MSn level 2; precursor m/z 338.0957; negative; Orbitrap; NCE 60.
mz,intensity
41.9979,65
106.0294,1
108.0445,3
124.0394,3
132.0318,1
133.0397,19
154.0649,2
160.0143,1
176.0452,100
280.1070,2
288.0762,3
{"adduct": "[M-H]-", "candidate_formulas": "C20H18ClNO2 (+1.1 ppm), C10H13N9O5 (-2.9 ppm), C18H17N3O2S (-3.5 ppm), C16H16F3N3S (+3.8 ppm), C16H11F2N7 (-4.2 ppm); 36 CHNOPSFCl formulas within 5 ppm", "formula": "C18H17N3O2S", "fragments": "133.0397 C7H5N2O-; 41.9979 CNO-", "diagnostic_ions": "41.9979 = cyanate", "smiles": "Cc1ccc(-c2nc(NC(=O)c3ccc(=O)n(C)c3)sc2C)cc1"}
